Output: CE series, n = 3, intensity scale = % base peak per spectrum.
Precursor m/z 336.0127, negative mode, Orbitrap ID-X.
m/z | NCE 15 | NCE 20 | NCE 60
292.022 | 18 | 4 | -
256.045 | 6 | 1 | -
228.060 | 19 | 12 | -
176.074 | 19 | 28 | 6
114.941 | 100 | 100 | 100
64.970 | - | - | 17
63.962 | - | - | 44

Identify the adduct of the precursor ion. [M-H]-
Which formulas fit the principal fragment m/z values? 292.022 C11H15ClNO2S2-, 176.074 C7H14NO2S-, 114.941 C4ClS-
Identify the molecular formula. C12H16ClNO4S2
Putative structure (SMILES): CC1CC(C)CN(S(=O)(=O)c2cc(C(=O)O)c(Cl)s2)C1
